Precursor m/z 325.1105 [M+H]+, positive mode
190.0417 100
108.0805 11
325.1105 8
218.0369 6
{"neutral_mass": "324.1029", "candidate_formulas": "C16H20O5S (+0.2 ppm), C19H17ClN2O (+0.9 ppm), C14H22F2O2S2 (+0.9 ppm), C10H18F5N2O2P (+1.9 ppm), C18H22Cl2O (-4.8 ppm); 34 CHNOPSFCl formulas within 5 ppm", "formula": "C19H17ClN2O", "rdbe": "12", "smiles": "Cc1ccccc1NC(=O)Cc1cccn1-c1ccc(Cl)cc1", "instrument": "Orbitrap ID-X", "collision_energy": "NCE 20%"}
